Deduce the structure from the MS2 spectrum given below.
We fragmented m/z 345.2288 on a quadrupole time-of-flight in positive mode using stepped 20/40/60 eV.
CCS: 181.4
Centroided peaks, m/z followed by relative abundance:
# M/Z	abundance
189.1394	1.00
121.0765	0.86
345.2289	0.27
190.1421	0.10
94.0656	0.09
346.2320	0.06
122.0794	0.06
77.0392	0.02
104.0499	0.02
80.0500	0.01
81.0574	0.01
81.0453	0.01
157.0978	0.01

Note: [M+H]+ assumed; M = 345.2288 - 1.0073 = 344.2215 Da.
Mass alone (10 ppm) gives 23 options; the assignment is C19H28N4O2, error +0.9 ppm, RDBE 8.
Fragment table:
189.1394 C12H17N2+, loss of C7H12N2O2
121.0765 C7H9N2+, loss of C12H20N2O2
94.0656 C6H8N+, loss of C13H21N3O2
Substructure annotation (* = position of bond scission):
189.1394 *C1CCCc2cn(C3CCCC3)nc21
121.0765 *C1CCCc2cn(*)nc21
All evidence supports C19H28N4O2 with the connectivity CC(=O)N1CCC(C(=O)NC2CCCc3cn(C4CCCC4)nc32)C1.
